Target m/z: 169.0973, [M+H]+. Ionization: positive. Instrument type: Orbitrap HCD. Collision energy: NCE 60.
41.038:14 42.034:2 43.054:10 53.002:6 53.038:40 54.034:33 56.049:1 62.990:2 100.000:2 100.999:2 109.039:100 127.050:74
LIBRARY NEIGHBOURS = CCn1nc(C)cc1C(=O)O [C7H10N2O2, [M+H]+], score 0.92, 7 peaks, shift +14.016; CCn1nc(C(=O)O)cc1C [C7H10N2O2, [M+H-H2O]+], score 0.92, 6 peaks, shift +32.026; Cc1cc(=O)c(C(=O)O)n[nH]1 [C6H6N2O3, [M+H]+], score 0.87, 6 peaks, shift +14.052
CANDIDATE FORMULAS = C8H12N2O2 (+0.9 ppm)
FORMULA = C8H12N2O2
PRECURSOR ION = C8H13N2O2+
SMILES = Cc1cc(C(=O)O)nn1C(C)C
